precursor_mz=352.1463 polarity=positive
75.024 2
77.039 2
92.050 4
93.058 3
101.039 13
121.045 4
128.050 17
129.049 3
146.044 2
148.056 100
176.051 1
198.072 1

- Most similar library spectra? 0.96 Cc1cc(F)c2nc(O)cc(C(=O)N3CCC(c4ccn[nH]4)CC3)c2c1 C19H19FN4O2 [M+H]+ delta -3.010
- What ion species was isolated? [M+H]+
- Exact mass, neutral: 351.1383
- What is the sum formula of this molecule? C20H18FN3O2
- Fragment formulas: 148.056 C9H7FN+
- Annotation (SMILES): Cc1cc(F)c2nc(O)cc(C(=O)N(Cc3ccccn3)C3CC3)c2c1
- Exam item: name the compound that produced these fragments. N-cyclopropyl-8-fluoro-2-hydroxy-6-methyl-N-[(pyridin-2-yl)methyl]quinoline-4-carboxamide
- Instrument: Bruker timsTOF Pro 2
- CE: 60 eV
- CCS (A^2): 185.9
